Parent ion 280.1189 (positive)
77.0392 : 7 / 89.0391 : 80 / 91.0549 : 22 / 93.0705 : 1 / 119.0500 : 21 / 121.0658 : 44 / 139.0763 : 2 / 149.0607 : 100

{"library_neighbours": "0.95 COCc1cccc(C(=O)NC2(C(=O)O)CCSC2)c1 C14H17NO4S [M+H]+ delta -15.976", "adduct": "[M+H]+", "formula": "C14H17NO5", "precursor_ion": "C14H18NO5+", "fragments": "149.0607 C9H9O2+, 121.0658 C8H9O+, 119.0500 C8H7O+, 91.0549 C7H7+, 89.0391 C7H5+", "groups": "carboxylic acid, amide, methoxy, benzene ring, morpholine", "smiles": "COCc1cccc(C(=O)N2CCOC(C(=O)O)C2)c1", "instrument": "Bruker timsTOF Pro 2", "collision_energy": "40 eV", "ccs": "162.4"}
